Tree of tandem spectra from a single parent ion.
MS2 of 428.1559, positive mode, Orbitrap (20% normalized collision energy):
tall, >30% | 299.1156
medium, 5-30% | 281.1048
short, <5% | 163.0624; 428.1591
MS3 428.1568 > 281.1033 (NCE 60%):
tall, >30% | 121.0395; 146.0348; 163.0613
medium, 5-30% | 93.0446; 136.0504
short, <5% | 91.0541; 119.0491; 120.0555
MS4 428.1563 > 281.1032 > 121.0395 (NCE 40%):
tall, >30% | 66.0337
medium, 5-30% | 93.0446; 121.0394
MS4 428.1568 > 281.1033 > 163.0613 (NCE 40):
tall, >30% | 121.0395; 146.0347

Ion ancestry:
C20H22N5O6+ -(C5H9NO4)-> C15H13N4O2+ -(C8H6O)-> C7H7N4O+
Selected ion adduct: [M+H]+
Formula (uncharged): C20H21N5O6
Can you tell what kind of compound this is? Carboxylic acids and derivatives / Amino acids, peptides, and analogues
Output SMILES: Nc1nc(=O)c2c(CCc3ccc(C(=O)NC(CCC(=O)O)C(=O)O)cc3)c[nH]c2[nH]1
